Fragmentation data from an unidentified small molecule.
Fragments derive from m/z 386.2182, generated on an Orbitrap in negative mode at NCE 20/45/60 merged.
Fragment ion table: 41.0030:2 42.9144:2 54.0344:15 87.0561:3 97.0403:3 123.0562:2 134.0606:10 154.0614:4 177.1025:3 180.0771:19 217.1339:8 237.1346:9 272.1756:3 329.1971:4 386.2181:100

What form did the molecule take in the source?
[M-H]-
Neutral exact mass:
387.2270
Report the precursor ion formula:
C20H28N5O3-
Fragment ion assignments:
237.1346 C11H17N4O2-, 217.1339 C13H17N2O-, 180.0771 C8H10N3O2-, 177.1025 C10H13N2O-, 154.0614 C6H8N3O2-, 134.0606 C8H8NO-, 97.0403 C4H5N2O-, 54.0344 C3H4N-
Top-ranked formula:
C20H29N5O3
Top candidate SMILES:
COc1ccccc1N1CCN(CCCNc2cc(=O)n(C)c(=O)n2C)CC1
Title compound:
urapidil
